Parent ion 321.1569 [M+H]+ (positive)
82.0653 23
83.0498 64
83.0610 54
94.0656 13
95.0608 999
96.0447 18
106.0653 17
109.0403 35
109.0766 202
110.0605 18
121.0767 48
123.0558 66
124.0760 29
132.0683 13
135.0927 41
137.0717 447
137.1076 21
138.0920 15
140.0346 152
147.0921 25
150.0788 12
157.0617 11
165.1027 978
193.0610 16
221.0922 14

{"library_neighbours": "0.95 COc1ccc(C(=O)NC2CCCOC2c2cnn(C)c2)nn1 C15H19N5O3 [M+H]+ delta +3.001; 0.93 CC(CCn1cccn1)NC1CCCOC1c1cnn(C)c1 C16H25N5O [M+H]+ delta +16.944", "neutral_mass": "320.1485", "formula": "C15H20N4O4", "precursor_ion": "C15H21N4O4+", "fragments": "165.1027 C9H13N2O+, 140.0346 C6H6NO3+, 137.0717 C7H9N2O+, 109.0766 C6H9N2+, 95.0608 C5H7N2+", "rdbe": "8", "smiles": "COCc1cc(C(=O)NC2CCCOC2c2cnn(C)c2)no1", "instrument": "Bruker timsTOF Pro 2", "collision_energy": "40 eV", "ccs": "178.6"}
